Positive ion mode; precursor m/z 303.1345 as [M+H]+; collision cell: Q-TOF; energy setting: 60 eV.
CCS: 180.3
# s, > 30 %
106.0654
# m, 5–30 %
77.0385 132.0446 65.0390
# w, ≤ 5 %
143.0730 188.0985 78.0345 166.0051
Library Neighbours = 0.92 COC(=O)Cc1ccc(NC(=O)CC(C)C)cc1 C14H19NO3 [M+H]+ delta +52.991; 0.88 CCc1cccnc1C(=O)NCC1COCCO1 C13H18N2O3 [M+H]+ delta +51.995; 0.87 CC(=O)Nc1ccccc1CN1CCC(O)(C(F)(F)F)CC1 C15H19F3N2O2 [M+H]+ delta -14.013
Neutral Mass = 302.1267
Formula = C16H18N2O4
Precursor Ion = C16H19N2O4+
Fragments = 143.0730 C10H9N+, 132.0446 C8H6NO+, 106.0654 C7H8N+, 77.0385 C6H5+, 65.0390 C5H5+
Diagnostic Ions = 77.0385 = phenyl
Groups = carboxylic acid; amide; benzene ring
Smiles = O=C(O)CNC(=O)Cc1ccc(NC(=O)C2CC=CC2)cc1
